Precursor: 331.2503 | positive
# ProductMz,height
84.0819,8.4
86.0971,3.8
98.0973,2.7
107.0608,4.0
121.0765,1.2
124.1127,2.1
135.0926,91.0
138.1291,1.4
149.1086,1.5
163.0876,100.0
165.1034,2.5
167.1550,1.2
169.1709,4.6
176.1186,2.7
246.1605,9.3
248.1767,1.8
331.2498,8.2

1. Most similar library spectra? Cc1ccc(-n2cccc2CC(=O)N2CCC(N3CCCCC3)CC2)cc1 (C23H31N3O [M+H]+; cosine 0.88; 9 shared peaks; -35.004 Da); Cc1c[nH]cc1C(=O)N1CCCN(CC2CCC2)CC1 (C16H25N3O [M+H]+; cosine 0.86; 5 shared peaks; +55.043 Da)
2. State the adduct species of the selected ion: [M+H]+
3. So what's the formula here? C19H30N4O
4. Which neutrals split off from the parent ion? C5H11N (piperidine) to 246.1605
5. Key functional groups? amide; tertiary amine; piperidine; pyrazole
6. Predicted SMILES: C1CCN(C2CCN(C(=O)Cc3cnn4c3CCCC4)CC2)CC1
7. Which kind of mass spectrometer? Bruker timsTOF Pro 2
8. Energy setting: 40 eV
9. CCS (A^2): 173.9
